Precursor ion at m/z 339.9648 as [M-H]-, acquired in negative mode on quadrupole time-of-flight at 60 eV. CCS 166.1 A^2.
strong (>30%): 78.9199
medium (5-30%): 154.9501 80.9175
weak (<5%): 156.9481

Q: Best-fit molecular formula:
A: C13H12BrNO3S
Q: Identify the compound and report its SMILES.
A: Cc1ccc(NS(=O)(=O)c2ccc(Br)cc2)c(O)c1
